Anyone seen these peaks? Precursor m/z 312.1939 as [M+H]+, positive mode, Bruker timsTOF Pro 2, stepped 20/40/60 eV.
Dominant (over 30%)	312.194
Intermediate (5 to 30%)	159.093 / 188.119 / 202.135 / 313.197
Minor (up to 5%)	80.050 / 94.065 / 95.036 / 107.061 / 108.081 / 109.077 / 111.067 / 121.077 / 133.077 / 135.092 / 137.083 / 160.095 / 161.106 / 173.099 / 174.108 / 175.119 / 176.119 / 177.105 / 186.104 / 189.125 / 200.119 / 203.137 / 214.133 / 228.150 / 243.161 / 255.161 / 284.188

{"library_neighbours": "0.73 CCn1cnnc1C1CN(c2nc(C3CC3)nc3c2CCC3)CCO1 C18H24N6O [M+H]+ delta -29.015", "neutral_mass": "311.1858", "formula": "C16H21N7", "smiles": "C1CC1c1nc2c(c(N3CCN(c4nc[nH]n4)CC3)n1)CCC2", "name": "1-{2-cyclopropyl-5H,6H,7H-cyclopenta[d]pyrimidin-4-yl}-4-(1H-1,2,4-triazol-3-yl)piperazine"}
